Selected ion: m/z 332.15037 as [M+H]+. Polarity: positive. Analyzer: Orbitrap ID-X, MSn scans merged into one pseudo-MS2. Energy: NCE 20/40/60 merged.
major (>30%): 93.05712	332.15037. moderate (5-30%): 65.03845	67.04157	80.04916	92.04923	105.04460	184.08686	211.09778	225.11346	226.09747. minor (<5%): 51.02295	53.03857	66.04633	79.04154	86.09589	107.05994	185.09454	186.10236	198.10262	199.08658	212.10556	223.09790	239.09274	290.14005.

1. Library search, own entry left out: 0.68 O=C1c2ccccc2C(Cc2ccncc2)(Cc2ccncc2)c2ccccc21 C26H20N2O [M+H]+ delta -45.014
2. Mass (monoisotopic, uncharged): 331.1433
3. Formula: C19H17N5O
4. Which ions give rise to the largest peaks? 226.09747 C13H12N3O+, 225.11346 C13H13N4+, 211.09778 C12H11N4+, 93.05712 C6H7N+, 92.04923 C6H6N+
5. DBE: 14
6. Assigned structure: Cc1nc(-c2cccnc2)nc2c1CCC(=O)N2Cc1ccncc1
7. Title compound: 4-METHYL-2-(PYRIDIN-3-YL)-8-[(PYRIDIN-4-YL)METHYL]-5H,6H,7H,8H-PYRIDO[2,3-D]PYRIMIDIN-7-ONE
